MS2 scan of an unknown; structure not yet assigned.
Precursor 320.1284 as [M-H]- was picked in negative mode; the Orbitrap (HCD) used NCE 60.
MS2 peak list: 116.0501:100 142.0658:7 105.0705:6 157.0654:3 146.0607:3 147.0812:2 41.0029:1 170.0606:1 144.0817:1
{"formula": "C20H19NO3", "groups": "carboxylic acid; ketone; benzene ring; indole", "smiles": "Cc1ccc(C(=O)CC(C(=O)O)c2c[nH]c3ccccc23)c(C)c1", "name": "Auxinole"}
